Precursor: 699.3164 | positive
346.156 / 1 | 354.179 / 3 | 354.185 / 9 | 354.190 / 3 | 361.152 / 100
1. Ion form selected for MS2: [2M+Na]+
2. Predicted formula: C20H22N2O3
3. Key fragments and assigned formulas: 361.152 C20H22N2NaO3+
4. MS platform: Bruker timsTOF Pro 2
5. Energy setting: 20 eV
6. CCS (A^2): 261.2
